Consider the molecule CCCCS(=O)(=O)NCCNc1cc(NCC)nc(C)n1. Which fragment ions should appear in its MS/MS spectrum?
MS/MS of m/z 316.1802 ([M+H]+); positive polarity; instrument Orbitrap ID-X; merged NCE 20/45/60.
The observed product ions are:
44.049  15 "C2H6N+"
67.029  5
95.060  6 "C5H7N2+"
108.011  5 "C2H6NO2S+"
109.063  3 "C5H7N3+"
110.071  12 "C5H8N3+"
123.079  5 "C6H9N3+"
137.082  11 "C6H9N4+"
137.095  13 "C7H11N3+"
138.090  17 "C6H10N4+"
138.102  5 "C7H12N3+"
151.098  9 "C7H11N4+"
152.106  6 "C7H12N4+"
153.113  6 "C7H13N4+"
164.074  11 "C6H14NO2S+"
165.113  24 "C8H13N4+"
166.121  26 "C8H14N4+"
179.129  36 "C9H15N4+"
196.156  7 "C9H18N5+"
316.180  100 "C13H26N5O2S+"
